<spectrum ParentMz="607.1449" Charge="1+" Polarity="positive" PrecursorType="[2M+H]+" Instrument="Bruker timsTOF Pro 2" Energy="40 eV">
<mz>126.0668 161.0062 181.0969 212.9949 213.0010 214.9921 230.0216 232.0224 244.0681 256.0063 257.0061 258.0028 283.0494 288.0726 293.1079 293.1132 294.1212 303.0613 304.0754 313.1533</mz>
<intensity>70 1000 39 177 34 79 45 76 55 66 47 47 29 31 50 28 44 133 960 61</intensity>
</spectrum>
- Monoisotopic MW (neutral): 303.0678
- Give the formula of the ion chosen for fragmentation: C28H27N6O6S2+
- Note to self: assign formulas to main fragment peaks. 304.0754 C14H14N3O3S+, 256.0063 C13H6NO3S+, 161.0062 C9H5OS+, 126.0668 C5H8N3O+
- Looking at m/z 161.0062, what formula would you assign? C9H5OS+
- Deduce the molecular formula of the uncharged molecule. C14H13N3O3S
- DBE: 10
- Groups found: amide; imide; urea; benzene ring; thiophene
- Structure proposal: O=C(NCCN1C(=O)CNC1=O)c1csc2ccccc12
